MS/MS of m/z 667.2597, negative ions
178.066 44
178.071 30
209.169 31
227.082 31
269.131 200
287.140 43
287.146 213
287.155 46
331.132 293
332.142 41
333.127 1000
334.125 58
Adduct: [2M-H]-. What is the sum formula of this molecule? C17H19FN2O4. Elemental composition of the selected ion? C34H37F2N4O8-. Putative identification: 1-[2-fluoro-5-(2-oxopyrrolidin-1-yl)benzoyl]piperidine-2-carboxylic acid. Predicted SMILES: O=C(O)C1CCCCN1C(=O)c1cc(N2CCCC2=O)ccc1F. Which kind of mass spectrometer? Bruker timsTOF Pro 2. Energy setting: 20/40/60 eV combined. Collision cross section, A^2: 245.4.
